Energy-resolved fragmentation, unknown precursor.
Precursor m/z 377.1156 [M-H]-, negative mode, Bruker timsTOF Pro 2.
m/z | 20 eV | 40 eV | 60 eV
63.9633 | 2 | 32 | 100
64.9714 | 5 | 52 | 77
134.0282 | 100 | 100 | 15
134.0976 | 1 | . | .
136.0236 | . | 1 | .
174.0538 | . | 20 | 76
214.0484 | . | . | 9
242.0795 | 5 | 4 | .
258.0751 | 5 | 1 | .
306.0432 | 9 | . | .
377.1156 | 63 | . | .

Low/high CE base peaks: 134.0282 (C4H8NO2S-) / 63.9633 (O2S-).
Exercise: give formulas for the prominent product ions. 174.0538 C8H7F3N-; 134.0282 C4H8NO2S-; 64.9714 HO2S-; 63.9633 O2S-. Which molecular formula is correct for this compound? C16H21F3N2O3S. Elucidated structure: Cc1cc(NC(=O)CCCS(=O)(=O)N2CCCC2)cc(C(F)(F)F)c1.
